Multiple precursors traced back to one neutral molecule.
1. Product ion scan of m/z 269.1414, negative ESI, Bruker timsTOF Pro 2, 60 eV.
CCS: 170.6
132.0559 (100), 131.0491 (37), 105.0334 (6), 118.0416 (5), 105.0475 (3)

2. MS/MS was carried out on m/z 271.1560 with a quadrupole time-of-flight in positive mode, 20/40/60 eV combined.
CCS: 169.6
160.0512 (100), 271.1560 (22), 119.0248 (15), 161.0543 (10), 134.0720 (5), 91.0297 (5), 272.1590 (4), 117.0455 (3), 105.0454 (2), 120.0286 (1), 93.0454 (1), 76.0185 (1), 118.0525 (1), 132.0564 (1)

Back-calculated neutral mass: 270.1487 from 269.1414 as [M-H]-; 270.1487 from 271.1560 as [M+H]+.
{"formula": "C15H18N4O", "fragments": "from the [M+H]+ precursor, 160.0512 C8H6N3O+; 134.0720 C7H8N3+; 117.0455 C7H5N2+; 91.0297 C5H3N2+", "smiles": "CC1CC1C1CC1NC(=O)Nc1ccc2nccn2c1"}
